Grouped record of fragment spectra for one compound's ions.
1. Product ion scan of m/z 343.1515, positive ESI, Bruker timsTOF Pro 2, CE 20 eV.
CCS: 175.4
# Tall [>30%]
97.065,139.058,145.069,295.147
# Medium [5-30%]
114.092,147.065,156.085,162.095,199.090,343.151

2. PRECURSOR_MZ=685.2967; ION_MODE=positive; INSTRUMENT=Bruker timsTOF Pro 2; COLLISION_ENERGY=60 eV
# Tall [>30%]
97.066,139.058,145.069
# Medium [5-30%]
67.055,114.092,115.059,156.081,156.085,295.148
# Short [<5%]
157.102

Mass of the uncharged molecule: 342.1442 from 343.1515 as [M+H]+, 342.1447 from 685.2967 as [2M+H]+.
formula	C16H26N2O2S2
fragments	from the [M+H]+ precursor, 295.147 C15H23N2O2S+, 145.069 C7H13OS+, 139.058 C8H11S+, 114.092 C6H12NO+, 97.065 C6H9O+
smiles	CSC1(CNC(=O)NC(C)Cc2ccc(C)s2)CCOCC1
